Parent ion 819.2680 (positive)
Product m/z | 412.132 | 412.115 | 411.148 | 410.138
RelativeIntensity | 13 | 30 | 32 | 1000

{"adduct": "[2M+H]+", "formula": "C18H23N3O6S", "fragments": "410.138 C18H24N3O6S+", "instrument": "Bruker timsTOF Pro 2", "collision_energy": "20 eV"}
